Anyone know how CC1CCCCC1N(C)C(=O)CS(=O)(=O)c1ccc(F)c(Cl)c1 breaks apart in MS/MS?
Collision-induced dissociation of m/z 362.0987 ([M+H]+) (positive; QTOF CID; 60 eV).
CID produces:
m/z	Height
128.991	100
156.997	31
176.958	16
108.984	9
192.953	7
148.962	7
97.102	3
